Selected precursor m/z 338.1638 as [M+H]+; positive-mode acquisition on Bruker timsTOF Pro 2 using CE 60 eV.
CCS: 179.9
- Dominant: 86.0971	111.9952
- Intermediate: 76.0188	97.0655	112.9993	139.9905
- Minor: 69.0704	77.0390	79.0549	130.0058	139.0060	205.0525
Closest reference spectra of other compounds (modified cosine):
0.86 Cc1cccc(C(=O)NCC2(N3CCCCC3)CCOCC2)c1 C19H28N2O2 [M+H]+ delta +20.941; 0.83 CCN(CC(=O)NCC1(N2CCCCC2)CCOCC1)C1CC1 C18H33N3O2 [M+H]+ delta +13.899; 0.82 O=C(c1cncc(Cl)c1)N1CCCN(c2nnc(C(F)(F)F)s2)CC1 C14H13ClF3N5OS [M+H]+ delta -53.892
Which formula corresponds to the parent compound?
C17H24ClN3O2
Can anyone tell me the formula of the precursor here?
C17H25ClN3O2+
What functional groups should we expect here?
amide, tertiary amine, pyridine, piperidine, aryl chloride
Candidate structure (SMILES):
c1c(Cl)ccnc1C(=O)NCC1(N2CCCCC2)CCOCC1
